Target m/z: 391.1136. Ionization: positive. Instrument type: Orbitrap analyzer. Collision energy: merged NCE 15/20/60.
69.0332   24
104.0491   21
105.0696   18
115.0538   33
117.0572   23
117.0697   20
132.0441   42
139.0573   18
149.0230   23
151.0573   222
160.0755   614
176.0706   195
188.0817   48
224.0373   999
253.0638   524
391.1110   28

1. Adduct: [M+H]+
2. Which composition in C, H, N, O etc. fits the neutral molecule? C19H22N2O3S2
3. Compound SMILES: O=C1CCCN1c1ccc(S(=O)(=O)NCc2csc3c2CCCC3)cc1
